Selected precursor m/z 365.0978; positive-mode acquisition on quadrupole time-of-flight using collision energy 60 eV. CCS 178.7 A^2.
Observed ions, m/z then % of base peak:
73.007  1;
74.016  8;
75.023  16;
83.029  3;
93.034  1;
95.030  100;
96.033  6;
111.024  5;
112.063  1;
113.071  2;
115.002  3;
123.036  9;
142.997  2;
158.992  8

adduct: [M+H]+
formula: C17H17FN2O4S
groups: sulfonamide, carbamate, benzene ring, piperazine, aryl fluoride
smiles: O=C(Oc1ccccc1)N1CCN(S(=O)(=O)c2ccccc2F)CC1
